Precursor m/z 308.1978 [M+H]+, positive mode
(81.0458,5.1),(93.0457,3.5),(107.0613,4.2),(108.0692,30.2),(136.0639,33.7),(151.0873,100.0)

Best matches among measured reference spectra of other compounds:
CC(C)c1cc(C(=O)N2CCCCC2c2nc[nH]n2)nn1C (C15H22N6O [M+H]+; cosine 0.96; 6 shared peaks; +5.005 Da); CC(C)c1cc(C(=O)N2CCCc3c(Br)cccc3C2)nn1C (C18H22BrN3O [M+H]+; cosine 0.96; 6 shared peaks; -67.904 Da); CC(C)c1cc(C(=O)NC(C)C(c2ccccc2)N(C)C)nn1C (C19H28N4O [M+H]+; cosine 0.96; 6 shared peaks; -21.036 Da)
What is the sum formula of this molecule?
C16H25N3O3
Which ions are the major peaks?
151.0873 C8H11N2O+, 136.0639 C7H8N2O+, 108.0692 C6H8N2+
Which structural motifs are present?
carboxylic acid; amide; piperidine; pyrazole
What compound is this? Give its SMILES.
CC(C)c1cc(C(=O)N2CCCCC2CCC(=O)O)nn1C
Which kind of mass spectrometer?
Bruker timsTOF Pro 2
CE:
60 eV
CCS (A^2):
174.6
